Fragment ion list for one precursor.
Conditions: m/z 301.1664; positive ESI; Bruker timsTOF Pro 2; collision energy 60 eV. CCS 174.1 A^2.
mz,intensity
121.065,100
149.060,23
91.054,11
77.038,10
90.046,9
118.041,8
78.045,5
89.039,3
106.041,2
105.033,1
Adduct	[M+H]+
Neutral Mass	300.1586
Precursor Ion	C16H21N4O2+
Fragments	149.060 C9H9O2+, 121.065 C8H9O+, 118.041 C6H4N3+, 91.054 C7H7+, 90.046 C7H6+, 78.045 C6H6+, 77.038 C6H5+
Formula	C16H20N4O2
Rdbe	9
Smiles	COC(=O)c1ccc(CN2CCCCC2c2nnc[nH]2)cc1
Name	methyl 4-{[2-(4H-1,2,4-triazol-3-yl)piperidin-1-yl]methyl}benzoate
